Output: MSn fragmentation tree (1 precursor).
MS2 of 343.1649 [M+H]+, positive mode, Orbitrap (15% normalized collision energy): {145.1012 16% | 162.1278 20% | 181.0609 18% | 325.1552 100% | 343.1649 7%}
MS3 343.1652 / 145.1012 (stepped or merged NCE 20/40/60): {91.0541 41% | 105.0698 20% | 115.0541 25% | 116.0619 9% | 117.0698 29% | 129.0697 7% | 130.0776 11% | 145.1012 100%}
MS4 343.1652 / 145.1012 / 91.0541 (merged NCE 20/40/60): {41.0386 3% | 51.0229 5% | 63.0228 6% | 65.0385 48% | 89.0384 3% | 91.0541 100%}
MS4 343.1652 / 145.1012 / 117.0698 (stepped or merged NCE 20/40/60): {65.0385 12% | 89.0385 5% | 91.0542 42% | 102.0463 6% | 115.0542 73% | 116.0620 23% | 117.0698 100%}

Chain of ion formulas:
C19H23N2O4+, minus C8H10N2O4 gives C11H13+, minus C4H6 gives C7H7+
C19H23N2O4+, minus C8H10N2O4 gives C11H13+, minus C2H4 gives C9H9+
1. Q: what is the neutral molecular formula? C19H22N2O4
2. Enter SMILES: CC(O)(CCc1ccccc1)CNC(=O)Nc1ccc2c(c1)OCO2
